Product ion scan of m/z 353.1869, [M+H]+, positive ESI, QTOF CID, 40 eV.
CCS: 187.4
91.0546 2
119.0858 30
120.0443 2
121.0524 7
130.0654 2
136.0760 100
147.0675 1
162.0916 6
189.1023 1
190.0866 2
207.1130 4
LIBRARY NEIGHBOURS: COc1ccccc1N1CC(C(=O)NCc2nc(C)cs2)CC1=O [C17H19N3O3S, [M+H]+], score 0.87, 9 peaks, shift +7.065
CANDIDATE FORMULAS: C11H25FN8O2S (-2.5 ppm), C21H24N2O3 (+2.6 ppm), C15H26F2N2O5 (-3.8 ppm), C18H28ClF3O (+4.4 ppm); 47 CHNOPSFCl formulas within 10 ppm
FORMULA: C21H24N2O3
DIAGNOSTIC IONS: 91.0546 = benzyl/tropylium
NAME: 2-(2,5-dimethylphenyl)-N-[1-(2-methoxyphenyl)-2-oxopyrrolidin-3-yl]acetamide
SMILES: COc1ccccc1N1CCC(NC(=O)Cc2cc(C)ccc2C)C1=O
